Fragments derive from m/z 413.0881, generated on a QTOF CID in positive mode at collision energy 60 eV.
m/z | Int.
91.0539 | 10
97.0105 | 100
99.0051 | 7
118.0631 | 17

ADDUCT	[M+Na]+
FORMULA	C18H19FN4OS2
FRAGMENTS	97.0105 C5H5S+; 91.0539 C7H7+
SMILES	CCN(Cc1cccs1)Cc1nnc(C(=O)NCc2ccc(F)cc2)s1
